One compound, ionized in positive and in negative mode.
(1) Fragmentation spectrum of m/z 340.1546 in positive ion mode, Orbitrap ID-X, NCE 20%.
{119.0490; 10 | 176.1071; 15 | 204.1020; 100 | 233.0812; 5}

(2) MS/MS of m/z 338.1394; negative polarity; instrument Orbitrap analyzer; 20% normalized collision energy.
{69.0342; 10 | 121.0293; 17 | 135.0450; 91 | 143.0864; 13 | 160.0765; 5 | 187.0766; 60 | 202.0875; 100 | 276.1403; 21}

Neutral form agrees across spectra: 339.1473 from 340.1546 as [M+H]+; 339.1467 from 338.1394 as [M-H]-.
1. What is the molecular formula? C20H21NO4
2. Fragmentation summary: from the [M-H]- precursor, 202.0875 C12H12NO2-, 187.0766 C12H11O2-, 160.0765 C10H10NO-, 135.0450 C8H7O2-, 69.0342 C4H5O-
3. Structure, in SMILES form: Cc1ccc(NC(=O)CCCC(=O)OCC(=O)c2ccccc2)cc1
